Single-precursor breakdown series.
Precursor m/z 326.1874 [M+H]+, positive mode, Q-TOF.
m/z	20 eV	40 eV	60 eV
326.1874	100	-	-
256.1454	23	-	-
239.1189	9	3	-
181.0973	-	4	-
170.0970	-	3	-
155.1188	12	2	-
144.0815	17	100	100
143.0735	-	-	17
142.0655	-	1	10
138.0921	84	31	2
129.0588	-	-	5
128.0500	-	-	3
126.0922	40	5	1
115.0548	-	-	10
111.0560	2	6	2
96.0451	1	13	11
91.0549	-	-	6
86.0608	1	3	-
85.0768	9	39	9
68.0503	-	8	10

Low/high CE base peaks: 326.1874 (C19H24N3O2+) / 144.0815 (C10H10N+).
Q: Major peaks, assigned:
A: 256.1454 C15H18N3O+, 155.1188 C8H15N2O+, 144.0815 C10H10N+, 143.0735 C10H9N+, 138.0921 C8H12NO+, 126.0922 C7H12NO+, 115.0548 C9H7+, 96.0451 C5H6NO+
Q: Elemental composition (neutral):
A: C19H23N3O2
Q: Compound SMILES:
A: CCCc1nc(C)c(CNC(=O)Cc2c[nH]c3c(C)cccc23)o1
